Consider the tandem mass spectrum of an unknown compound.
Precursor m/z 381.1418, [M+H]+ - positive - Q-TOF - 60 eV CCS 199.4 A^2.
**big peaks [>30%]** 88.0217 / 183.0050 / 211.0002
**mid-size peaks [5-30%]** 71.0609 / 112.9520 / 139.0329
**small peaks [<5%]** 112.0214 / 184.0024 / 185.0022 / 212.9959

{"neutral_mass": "380.1341", "precursor_ion": "C17H25N4O2S2+", "fragments": "211.0002 C8H7N2OS2+, 183.0050 C7H7N2S2+, 71.0609 C3H7N2+", "formula": "C17H24N4O2S2", "rdbe": "8", "groups": "amide; lactam; aniline nitrogen; thiophene; thiazole", "smiles": "CN(C)c1nc2sc(C(=O)NC3CCC(=O)NC3C(C)(C)C)cc2s1"}
